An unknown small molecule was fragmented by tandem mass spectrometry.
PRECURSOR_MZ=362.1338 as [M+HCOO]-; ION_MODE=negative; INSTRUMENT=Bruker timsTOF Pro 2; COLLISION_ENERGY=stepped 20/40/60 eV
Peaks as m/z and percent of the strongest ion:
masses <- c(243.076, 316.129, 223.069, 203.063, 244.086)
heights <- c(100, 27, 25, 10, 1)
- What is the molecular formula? C14H18F3N3O2
- Structural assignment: CNC(=O)CC1(O)CCCN(c2ccc(C(F)(F)F)cn2)C1
